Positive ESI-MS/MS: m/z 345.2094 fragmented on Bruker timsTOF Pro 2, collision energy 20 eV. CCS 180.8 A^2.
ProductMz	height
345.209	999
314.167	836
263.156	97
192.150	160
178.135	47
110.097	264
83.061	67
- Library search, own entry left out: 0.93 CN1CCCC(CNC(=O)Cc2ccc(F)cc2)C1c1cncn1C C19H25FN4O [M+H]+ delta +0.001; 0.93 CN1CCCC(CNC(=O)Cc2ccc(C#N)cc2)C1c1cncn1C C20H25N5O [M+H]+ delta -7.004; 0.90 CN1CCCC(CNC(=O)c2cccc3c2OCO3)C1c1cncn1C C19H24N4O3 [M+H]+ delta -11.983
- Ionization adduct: [M+H]+
- State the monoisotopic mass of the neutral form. 344.2012
- Which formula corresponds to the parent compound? C19H25FN4O
- Putative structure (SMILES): CN1CCCC(CNC(=O)Cc2ccccc2F)C1c1cncn1C
